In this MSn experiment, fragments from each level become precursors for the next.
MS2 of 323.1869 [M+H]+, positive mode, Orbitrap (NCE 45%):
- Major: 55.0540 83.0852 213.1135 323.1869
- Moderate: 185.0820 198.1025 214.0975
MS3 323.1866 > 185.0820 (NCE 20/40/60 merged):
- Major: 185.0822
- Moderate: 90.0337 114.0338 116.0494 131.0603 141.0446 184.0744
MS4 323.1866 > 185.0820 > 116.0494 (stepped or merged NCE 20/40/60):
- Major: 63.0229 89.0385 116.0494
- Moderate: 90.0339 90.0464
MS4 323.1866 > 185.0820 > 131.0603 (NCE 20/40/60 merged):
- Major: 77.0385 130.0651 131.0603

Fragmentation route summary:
C19H23N4O+ -(C9H14O)-> C10H9N4+ -(C2H2N2)-> C8H7N2+
Composition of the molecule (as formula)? C19H22N4O. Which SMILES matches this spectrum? C1CCCC(c2nc(-c3cccc(-c4ccnn4CC)c3)no2)C1.
